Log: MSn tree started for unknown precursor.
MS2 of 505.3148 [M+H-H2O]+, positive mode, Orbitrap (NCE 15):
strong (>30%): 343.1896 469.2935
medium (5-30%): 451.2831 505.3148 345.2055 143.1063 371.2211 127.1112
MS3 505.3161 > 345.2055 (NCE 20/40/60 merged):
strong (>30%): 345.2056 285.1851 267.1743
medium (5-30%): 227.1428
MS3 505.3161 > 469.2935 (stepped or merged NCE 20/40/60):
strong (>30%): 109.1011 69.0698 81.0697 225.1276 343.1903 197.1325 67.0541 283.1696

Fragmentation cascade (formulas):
C29H45O7+ -(C8H16O3)-> C21H29O4+
C29H45O7+ -(H4O2)-> C29H41O5+
{"formula": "C29H46O8", "smiles": "CC(=O)OC1CC2(C)C(CC1O)C(=O)C=C1C2CCC2(C)C(C(C)(O)C(O)CCC(C)(C)O)CCC12O", "name": "2-O-Acetyl-20-hydroxyecdysone", "reported_from": "Rhaponticum carthamoides"}
